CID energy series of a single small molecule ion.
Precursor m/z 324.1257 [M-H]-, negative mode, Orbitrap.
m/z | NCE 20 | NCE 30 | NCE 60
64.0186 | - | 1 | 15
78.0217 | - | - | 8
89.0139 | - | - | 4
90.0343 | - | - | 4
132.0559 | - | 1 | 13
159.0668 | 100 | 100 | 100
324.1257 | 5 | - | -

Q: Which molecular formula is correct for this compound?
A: C17H16FN5O
Q: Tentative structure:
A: O=C(NCCc1ccc(F)cc1)c1ccc2nnc(C3CC3)n2n1
